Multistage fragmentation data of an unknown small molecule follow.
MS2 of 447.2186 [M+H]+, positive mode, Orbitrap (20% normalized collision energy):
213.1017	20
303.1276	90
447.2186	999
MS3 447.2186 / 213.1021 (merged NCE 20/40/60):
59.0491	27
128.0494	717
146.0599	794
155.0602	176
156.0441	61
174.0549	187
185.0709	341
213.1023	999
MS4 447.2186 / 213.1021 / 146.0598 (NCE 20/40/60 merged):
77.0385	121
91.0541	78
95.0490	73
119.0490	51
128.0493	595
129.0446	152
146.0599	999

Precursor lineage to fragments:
C26H28FN4O2+, minus C13H15FN2O gives C13H13N2O+, minus C4H5N gives C9H8NO+
Q: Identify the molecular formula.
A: C26H27FN4O2
Q: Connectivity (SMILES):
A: O=C(c1nccc2ccccc12)N1CCCN(C2CCN(Cc3ccc(F)cc3)C2=O)CC1
Q: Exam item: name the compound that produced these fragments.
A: 1-[(4-FLUOROPHENYL)METHYL]-3-[4-(ISOQUINOLINE-1-CARBONYL)-1,4-DIAZEPAN-1-YL]PYRROLIDIN-2-ONE
